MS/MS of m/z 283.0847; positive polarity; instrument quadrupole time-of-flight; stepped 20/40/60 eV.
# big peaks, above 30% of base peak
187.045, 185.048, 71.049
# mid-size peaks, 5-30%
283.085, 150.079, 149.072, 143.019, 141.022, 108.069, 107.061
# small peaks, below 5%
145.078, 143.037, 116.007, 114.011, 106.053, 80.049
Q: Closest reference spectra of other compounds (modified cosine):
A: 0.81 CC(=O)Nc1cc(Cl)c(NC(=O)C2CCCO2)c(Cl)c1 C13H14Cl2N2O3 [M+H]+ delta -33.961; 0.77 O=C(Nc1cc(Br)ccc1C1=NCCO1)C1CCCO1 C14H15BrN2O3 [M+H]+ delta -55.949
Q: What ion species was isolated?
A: [M+H]+
Q: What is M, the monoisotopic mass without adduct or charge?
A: 282.0771
Q: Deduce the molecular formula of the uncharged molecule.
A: C13H15ClN2O3
Q: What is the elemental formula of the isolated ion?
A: C13H16ClN2O3+
Q: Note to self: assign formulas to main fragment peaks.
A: 185.048 C8H10ClN2O+; 150.079 C8H10N2O+; 141.022 C6H6ClN2+; 107.061 C6H7N2+; 71.049 C4H7O+
Q: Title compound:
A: N-(3-chloro-4-acetamidophenyl)oxolane-2-carboxamide
Q: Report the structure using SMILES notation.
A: CC(=O)Nc1ccc(NC(=O)C2CCCO2)cc1Cl
